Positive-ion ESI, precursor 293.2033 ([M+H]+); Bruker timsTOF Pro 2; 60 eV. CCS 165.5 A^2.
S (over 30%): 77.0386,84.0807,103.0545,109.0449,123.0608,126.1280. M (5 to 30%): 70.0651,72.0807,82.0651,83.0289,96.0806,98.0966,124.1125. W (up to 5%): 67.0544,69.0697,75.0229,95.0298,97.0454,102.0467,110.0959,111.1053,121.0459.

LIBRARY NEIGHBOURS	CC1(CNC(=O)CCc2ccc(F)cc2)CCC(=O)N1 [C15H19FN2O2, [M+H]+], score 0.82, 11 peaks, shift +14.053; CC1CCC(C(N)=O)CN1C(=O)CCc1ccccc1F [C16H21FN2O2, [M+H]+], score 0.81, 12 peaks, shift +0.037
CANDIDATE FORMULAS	C16H30ClFO (-3.1 ppm), C17H25FN2O (+3.2 ppm), C10H22F2N8 (+8.5 ppm); 11 CHNOPSFCl formulas within 10 ppm
FORMULA	C17H25FN2O
FRAGMENTS	126.1280 C8H16N+; 123.0608 C8H8F+; 109.0449 C7H6F+; 103.0545 C8H7+; 84.0807 C5H10N+
DIAGNOSTIC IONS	109.0449 = fluorobenzyl; 84.0807 = tetrahydropyridinium (piperidine type); 77.0386 = phenyl
SMILES	CCCN1CCC(NC(=O)CCc2ccccc2F)CC1
